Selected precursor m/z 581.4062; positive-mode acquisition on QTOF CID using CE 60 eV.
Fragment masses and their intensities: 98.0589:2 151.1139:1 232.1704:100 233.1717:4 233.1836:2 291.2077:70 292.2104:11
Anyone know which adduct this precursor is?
[2M+H]+
What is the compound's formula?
C17H26N2O2
Determine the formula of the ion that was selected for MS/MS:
C34H53N4O4+
Formula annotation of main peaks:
291.2077 C17H27N2O2+, 232.1704 C15H22NO+
Calc. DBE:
6
Give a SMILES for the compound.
CC(=O)NC12CC3CC(C1)CC(C(=O)N1CCCC1)(C3)C2
